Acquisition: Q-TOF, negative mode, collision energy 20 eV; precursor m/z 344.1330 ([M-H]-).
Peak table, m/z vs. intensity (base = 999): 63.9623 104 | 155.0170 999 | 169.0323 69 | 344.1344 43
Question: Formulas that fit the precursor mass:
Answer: C19H23NO3S (+1.2 ppm), C13H24N5O2PS (+4.2 ppm), C13H26Cl2FN3O2 (+4.8 ppm), C16H27NO3S2 (-8.6 ppm); 59 CHNOPSFCl formulas within 10 ppm
Question: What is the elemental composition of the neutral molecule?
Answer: C19H23NO3S
Question: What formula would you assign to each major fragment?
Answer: 169.0323 C8H9O2S-; 155.0170 C7H7O2S-; 63.9623 O2S-
Question: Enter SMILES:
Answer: CC(C)(C(=O)NCCS(=O)(=O)Cc1ccccc1)c1ccccc1
